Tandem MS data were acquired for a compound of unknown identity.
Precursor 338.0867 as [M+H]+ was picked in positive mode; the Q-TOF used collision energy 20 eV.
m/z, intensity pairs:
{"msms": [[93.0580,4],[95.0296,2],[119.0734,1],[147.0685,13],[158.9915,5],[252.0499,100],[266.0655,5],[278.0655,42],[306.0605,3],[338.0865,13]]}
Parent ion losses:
CH4O (methanol) to 306.0605
Which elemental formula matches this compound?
C16H16FNO4S
Enter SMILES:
COC(C)C(=O)Nc1ccc(S(=O)(=O)c2ccc(F)cc2)cc1
What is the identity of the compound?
N-[4-(4-fluorobenzenesulfonyl)phenyl]-2-methoxypropanamide
